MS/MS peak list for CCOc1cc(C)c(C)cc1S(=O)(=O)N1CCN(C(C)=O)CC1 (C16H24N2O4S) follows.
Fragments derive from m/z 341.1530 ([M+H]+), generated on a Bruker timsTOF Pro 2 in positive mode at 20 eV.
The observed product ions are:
- intense [>30%]: 341.1539 [C16H25N2O4S+]	299.1432 [C14H23N2O3S+]	169.1344	169.0327 [C8H9O2S+]
- moderate [5-30%]: 301.1427	213.0592 [C10H13O3S+]	171.0302	149.0388	127.0873 [C6H11N2O+]	126.0924	101.1079 [C5H13N2+]
- faint [<5%]: 195.0481 [C10H11O2S+]	167.0532 [C9H11OS+]	150.1047 [C10H14O+]	85.0765 [C4H9N2+]
CCS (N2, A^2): 179.8
